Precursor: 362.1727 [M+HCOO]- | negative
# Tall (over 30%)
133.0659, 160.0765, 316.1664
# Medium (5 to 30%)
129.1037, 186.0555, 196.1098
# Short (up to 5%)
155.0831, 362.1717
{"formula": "C17H23N3O3", "fragments": "316.1664 C17H22N3O3-, 186.0555 C11H8NO2-, 160.0765 C10H10NO-, 155.0831 C7H11N2O2-, 133.0659 C9H9O-, 129.1037 C6H13N2O-", "smiles": "Cc1c(CNC(=O)NCCNC(=O)C(C)C)oc2ccccc12", "name": "2-methyl-N-[2-({[(3-methyl-1-benzofuran-2-yl)methyl]carbamoyl}amino)ethyl]propanamide", "instrument": "Bruker timsTOF Pro 2", "collision_energy": "stepped 20/40/60 eV", "ccs": "193.4"}
